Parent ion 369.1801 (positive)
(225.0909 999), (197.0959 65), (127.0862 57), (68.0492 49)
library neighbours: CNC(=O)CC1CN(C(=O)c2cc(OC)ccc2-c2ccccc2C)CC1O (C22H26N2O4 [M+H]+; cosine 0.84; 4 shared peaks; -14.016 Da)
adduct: [M+H]+
neutral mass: 368.1736
candidate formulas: C22H25FN2S (+1.6 ppm), C13H25F5N2O4 (-1.7 ppm), C21H24N2O4 (-2.1 ppm), C11H26Cl2N10 (+2.5 ppm); 33 CHNOPSFCl formulas within 5 ppm
formula: C21H24N2O4
smiles: COc1ccc(-c2ccccc2C)c(C(=O)N2CC(O)C(CC(N)=O)C2)c1
name: rac-2-[(3R,4S)-4-hydroxy-1-{4-methoxy-2'-methyl-[1,1'-biphenyl]-2-carbonyl}pyrrolidin-3-yl]acetamide
instrument: Orbitrap ID-X
collision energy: NCE 30%
